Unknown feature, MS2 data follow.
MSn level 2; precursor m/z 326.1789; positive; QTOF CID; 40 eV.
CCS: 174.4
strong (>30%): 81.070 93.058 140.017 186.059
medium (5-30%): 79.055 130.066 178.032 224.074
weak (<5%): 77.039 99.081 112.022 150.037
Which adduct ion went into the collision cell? [M+H]+
Which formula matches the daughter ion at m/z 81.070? C6H9+
What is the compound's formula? C17H27NO3S
Note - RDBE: 5
Which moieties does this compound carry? aniline nitrogen, benzene ring
Translate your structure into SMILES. CCS(=O)(=O)c1ccccc1NC1CCC(OC(C)C)CC1
